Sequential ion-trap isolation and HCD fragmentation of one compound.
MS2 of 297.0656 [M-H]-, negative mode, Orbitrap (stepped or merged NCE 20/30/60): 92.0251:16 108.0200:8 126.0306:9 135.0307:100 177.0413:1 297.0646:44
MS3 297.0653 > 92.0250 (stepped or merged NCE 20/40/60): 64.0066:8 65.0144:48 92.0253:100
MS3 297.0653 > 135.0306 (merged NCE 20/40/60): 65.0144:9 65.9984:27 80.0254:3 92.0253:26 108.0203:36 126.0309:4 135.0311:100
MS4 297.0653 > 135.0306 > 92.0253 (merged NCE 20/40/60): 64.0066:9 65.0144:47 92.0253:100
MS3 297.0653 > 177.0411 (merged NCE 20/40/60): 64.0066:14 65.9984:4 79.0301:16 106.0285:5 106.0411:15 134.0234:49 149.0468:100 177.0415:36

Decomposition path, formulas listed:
C11H13N4O4S- -(C6H10O3S)-> C5H3N4O- -(CHNO)-> C4H2N3-
C11H13N4O4S- -(C4H8O2S)-> C7H5N4O2-
1. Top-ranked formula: C11H14N4O4S
2. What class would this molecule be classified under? 5-deoxy-5-thionucleosides
3. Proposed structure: CSCC1OC(n2cnc3c(=O)nc[nH]c32)C(O)C1O
4. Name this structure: 5'-Methylthioinosine
